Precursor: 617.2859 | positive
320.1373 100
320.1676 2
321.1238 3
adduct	[2M+Na]+
formula	C17H19N3O2
fragments	320.1373 C17H19N3NaO2+
instrument	Bruker timsTOF Pro 2
collision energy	40 eV
ccs	243.5
